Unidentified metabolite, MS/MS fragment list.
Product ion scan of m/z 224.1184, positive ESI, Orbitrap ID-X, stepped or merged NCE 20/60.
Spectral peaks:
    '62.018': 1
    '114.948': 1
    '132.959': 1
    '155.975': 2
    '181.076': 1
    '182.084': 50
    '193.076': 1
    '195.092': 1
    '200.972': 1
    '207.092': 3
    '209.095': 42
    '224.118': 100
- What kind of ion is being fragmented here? [M]+
- Determine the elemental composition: C14H14N3+
- Anyone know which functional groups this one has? aniline nitrogen; benzene ring; pyridine
- Can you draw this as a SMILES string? c12cc(N)ccc1cc1ccc(N)cc1[n+]2C
- Putative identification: 3,6-Diamino-10-methylacridinium
